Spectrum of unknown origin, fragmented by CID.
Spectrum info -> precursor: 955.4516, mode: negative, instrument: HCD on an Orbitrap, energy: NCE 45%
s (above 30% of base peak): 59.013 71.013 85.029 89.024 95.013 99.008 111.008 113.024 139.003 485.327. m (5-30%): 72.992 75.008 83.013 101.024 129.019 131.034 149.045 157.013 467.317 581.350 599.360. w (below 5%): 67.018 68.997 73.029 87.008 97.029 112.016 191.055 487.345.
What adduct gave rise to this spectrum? [M-H]-
Molecular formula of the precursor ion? C47H71O20-
Which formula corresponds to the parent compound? C47H72O20
IHD? 12
Enter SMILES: CC1(C)CCC2(C(=O)OC3OC(CO)C(O)C(O)C3O)CCC3(C)C(=CCC4C5(C)CC(O)C(OC6OC(C(=O)O)C(O)C(OC7OCC(O)C(O)C7O)C6O)C(C)(C=O)C5CCC43C)C2C1
Structure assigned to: Celosin H
